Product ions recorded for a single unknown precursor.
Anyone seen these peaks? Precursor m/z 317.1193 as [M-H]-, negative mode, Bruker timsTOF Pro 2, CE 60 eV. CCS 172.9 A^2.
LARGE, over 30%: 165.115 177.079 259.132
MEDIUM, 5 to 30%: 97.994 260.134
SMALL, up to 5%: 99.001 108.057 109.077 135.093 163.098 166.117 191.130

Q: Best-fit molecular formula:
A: C14H18N6OS
Q: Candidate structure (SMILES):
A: O=C(Nc1nccs1)N1CCC(c2nnc3n2CCC3)CC1
